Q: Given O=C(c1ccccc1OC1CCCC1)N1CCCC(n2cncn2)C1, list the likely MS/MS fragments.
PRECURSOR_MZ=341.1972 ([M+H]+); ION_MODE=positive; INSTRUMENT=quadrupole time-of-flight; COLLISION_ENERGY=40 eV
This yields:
strong (>30%): 84.081 [C5H10N+] 121.029 [C7H5O2+]
medium (5-30%): 153.114 [C7H13N4+] 171.081 [C12H11O+]
weak (<5%): 93.034 [C6H5O+] 107.050 [C7H7O+] 143.086 [C11H11+] 189.091 [C12H13O2+]
Collision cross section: 179.8
